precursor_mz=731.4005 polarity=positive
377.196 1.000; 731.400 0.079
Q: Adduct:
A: [2M+Na]+
Q: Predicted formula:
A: C20H26N4O2
Q: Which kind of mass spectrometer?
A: Bruker timsTOF Pro 2
Q: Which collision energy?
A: 20 eV
Q: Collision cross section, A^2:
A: 272.6
